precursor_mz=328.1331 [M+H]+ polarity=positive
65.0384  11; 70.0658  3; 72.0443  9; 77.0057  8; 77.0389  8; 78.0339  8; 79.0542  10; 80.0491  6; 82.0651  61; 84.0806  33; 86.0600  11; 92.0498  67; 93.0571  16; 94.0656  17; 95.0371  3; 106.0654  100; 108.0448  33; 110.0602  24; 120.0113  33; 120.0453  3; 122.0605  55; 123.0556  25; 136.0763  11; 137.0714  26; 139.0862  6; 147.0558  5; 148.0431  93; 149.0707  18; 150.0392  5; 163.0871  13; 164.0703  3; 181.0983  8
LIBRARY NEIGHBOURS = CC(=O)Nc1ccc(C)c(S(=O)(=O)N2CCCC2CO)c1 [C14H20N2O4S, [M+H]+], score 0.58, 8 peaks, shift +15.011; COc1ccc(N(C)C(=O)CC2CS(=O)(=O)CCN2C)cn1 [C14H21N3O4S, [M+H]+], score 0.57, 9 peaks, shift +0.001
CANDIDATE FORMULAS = C14H21N3O4S (+1.7 ppm), C12H23FNO6P (+3.4 ppm), C11H19F2N3O6 (+5.0 ppm), C13H24Cl2FN3O (-6.8 ppm); 50 CHNOPSFCl formulas within 10 ppm
FORMULA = C14H21N3O4S
PRECURSOR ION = C14H22N3O4S+
SMILES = COc1ccncc1CNC(=O)CC1CS(=O)(=O)CCN1C
NAME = N-[(4-methoxypyridin-3-yl)methyl]-2-(4-methyl-1,1-dioxo-1lambda6-thiomorpholin-3-yl)acetamide
INSTRUMENT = Bruker timsTOF Pro 2
COLLISION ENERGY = 60 eV
CCS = 168.8
